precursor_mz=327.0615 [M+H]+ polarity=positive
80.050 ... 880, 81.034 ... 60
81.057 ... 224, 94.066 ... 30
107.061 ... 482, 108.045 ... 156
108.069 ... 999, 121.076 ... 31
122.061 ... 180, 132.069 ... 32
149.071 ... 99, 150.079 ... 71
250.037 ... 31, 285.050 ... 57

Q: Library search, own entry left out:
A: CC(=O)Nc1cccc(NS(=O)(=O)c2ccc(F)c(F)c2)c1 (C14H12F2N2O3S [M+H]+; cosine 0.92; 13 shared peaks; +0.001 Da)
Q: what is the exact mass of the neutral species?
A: 326.0537
Q: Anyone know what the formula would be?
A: C14H12F2N2O3S
Q: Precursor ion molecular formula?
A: C14H13F2N2O3S+
Q: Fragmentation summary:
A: 285.050 C12H11F2N2O2S+; 150.079 C8H10N2O+; 149.071 C8H9N2O+
Q: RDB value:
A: 9
Q: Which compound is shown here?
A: N-[3-(3,5-difluorobenzenesulfonamido)phenyl]acetamide
Q: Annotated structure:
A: Fc1cc(F)cc(S(=O)(=O)Nc2cccc(NC(C)=O)c2)c1
Q: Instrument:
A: Bruker timsTOF Pro 2
Q: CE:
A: 40 eV
Q: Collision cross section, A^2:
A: 170.9
